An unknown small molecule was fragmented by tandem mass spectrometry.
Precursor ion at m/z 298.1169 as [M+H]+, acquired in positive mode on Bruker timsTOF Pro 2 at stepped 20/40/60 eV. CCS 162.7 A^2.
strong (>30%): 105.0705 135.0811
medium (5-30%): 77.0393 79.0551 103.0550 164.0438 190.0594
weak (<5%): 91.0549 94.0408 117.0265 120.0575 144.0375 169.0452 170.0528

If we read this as [M+H]+, the neutral should be 298.1169 - 1.0073 = 297.1096 Da.
Taking C14H14F3N3O from the 33 candidates at 10 ppm (+2.4 ppm error, RDBE 8).
Reading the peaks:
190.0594 C7H7F3N3+, loss of C7H8O
164.0438 C5H5F3N3+, loss of C9H10O
135.0811 C9H11O+, loss of C5H4F3N3
Candidate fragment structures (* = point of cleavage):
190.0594 *C(C)Nc1nccc(C(F)(F)F)n1
164.0438 *Nc1nccc(C(F)(F)F)n1
135.0811 *C(C)c1ccccc1OC
This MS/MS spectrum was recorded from COc1ccccc1C(C)Nc1nccc(C(F)(F)F)n1, which has the formula C14H14F3N3O.
Similar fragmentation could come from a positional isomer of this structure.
